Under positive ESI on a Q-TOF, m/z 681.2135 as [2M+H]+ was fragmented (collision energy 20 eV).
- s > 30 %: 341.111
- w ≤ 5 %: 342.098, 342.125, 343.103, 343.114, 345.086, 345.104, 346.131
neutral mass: 340.1035
formula: C16H15F3N2O3
precursor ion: C32H31F6N4O6+
fragments: 341.111 C16H16F3N2O3+
